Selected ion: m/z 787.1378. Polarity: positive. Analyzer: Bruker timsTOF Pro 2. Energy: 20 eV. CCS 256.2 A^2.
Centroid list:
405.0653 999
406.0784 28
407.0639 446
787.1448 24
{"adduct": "[2M+Na]+", "neutral_mass": "382.0754", "formula": "C17H19ClN2O4S"}
